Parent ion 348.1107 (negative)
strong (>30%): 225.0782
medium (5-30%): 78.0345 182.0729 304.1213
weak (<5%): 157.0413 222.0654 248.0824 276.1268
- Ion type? [M-H]-
- Formula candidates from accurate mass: C18H15N5O3 (+1.4 ppm), C13H16ClN9O (+3.8 ppm), C12H16N9O2P (+4.4 ppm), C10H26Cl2N5O2P (-6.1 ppm), C16H14F3N5O (+8.4 ppm); 77 CHNOPSFCl formulas within 10 ppm
- Give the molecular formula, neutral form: C18H15N5O3
- Assigned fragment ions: 304.1213 C17H14N5O-; 225.0782 C12H9N4O-; 182.0729 C11H8N3-
- Proposed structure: O=C(Nc1cccc(-c2nc(C3CC3)n[nH]2)c1)c1ccnc(C(=O)O)c1
- Instrument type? Bruker timsTOF Pro 2
- Which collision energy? 40 eV
- CCS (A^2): 189.9
